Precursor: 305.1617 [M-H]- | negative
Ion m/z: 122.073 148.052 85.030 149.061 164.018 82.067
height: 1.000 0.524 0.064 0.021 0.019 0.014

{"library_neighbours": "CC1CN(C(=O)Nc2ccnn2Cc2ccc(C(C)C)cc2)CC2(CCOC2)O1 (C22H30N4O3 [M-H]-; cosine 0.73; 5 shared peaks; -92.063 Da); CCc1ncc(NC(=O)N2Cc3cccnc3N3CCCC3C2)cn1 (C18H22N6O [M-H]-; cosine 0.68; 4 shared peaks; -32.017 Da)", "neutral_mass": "306.1692", "formula": "C15H22N4O3", "fragments": "148.052 C7H6N3O-, 122.073 C6H8N3-, 85.030 C4H5O2-", "groups": "urea; morpholine", "smiles": "Cc1cc(NC(=O)N2CC(C)OC3(CCOC3)C2)nnc1C", "instrument": "Bruker timsTOF Pro 2", "collision_energy": "40 eV", "ccs": "181.7"}
